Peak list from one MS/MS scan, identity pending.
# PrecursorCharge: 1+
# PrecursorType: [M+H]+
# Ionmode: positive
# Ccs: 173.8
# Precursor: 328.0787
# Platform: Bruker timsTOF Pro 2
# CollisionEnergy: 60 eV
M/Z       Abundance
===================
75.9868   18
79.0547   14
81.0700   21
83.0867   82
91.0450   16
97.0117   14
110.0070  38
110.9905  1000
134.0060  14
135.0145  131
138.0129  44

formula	C13H17N3O3S2
rdbe	7
groups	sulfonamide, thiophene
smiles	CC1(CS(=O)(=O)NCc2noc(-c3cccs3)n2)CCC1
